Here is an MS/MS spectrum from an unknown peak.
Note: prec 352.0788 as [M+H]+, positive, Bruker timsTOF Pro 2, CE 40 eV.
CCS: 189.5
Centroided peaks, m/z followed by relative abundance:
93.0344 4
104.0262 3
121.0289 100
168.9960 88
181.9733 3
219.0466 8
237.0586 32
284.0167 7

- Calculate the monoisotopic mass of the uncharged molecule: 351.0711
- Deduce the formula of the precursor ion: C15H18N3O3S2+
- Determine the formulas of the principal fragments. 284.0167 C10H10N3O3S2+; 237.0586 C12H13O3S+; 219.0466 C12H11O2S+; 168.9960 C7H5O3S+
- m/z 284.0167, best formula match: C10H10N3O3S2+
- Proposed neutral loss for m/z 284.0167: C5H8
- So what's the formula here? C15H17N3O3S2
- Calculate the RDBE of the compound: 9
- Which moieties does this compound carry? amide, benzene ring
- Can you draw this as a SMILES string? Cc1nsc(NC(=O)c2ccc(S(=O)(=O)C3CCCC3)cc2)n1
